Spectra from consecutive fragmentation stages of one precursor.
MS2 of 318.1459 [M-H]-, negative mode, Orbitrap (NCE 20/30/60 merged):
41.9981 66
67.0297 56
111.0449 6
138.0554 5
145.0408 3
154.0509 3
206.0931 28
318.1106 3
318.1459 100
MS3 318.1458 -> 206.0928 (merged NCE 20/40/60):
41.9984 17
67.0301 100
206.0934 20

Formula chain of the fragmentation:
C16H20N3O4- -(C6H8O2)-> C10H12N3O2-
{"formula": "C16H21N3O4", "smiles": "C1C(Cn2ccnc2)CC(O)C1NC(=O)c1ccc(COC)o1"}
